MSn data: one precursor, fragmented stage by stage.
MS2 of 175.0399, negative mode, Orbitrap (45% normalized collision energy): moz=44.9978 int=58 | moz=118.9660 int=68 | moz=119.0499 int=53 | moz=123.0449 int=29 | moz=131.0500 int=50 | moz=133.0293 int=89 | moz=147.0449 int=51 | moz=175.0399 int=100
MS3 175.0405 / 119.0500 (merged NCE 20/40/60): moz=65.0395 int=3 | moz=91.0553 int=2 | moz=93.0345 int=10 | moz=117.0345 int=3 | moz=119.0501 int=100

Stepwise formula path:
C10H7O3-, minus C2O2 gives C8H7O-
{"adduct": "[M-H]-", "formula": "C10H8O3", "class": "Phenylpropanoids and polyketides > Coumarins and derivatives > Hydroxycoumarins", "smiles": "Cc1cc(=O)oc2cc(O)ccc12", "name": "4-methylumbelliferone", "reported_from": "Ferula fukanensis"}
